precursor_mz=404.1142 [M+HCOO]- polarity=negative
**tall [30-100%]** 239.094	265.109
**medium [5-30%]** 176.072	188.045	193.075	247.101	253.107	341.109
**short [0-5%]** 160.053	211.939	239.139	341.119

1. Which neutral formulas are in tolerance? C11H22FN3O7S (-0.7 ppm), C17H18ClN5O2 (+3.0 ppm), C12H15F6N5O (-5.8 ppm), C14H28Cl2NO3P (-6.7 ppm); 89 CHNOPSFCl formulas within 10 ppm
2. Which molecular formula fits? C17H18ClN5O2
3. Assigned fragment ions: 265.109 C15H13N4O-; 239.094 C13H11N4O-
4. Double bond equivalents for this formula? 11
5. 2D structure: CNC(=O)C1Cn2c(C)nnc2CN1Cc1c(Cl)oc2ccccc12
6. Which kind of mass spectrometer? Bruker timsTOF Pro 2
7. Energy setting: 40 eV
8. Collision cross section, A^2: 194.9
